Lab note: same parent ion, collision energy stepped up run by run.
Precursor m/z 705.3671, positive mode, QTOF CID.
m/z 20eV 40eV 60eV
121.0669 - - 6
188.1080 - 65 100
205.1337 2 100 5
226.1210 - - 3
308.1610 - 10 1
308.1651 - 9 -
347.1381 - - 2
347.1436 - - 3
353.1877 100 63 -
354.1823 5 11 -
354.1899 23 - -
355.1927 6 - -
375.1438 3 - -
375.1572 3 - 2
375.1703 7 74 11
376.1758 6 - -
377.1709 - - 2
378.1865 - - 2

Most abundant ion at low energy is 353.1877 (C21H25N2O3+); at high energy it is 188.1080 (C12H14NO+).
1. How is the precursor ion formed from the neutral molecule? [2M+H]+
2. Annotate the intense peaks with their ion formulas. 353.1877 C21H25N2O3+, 205.1337 C12H17N2O+, 188.1080 C12H14NO+
3. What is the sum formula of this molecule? C21H24N2O3
4. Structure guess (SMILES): COc1ccccc1CC(=O)NCc1cccc(NC(=O)C2CCC2)c1
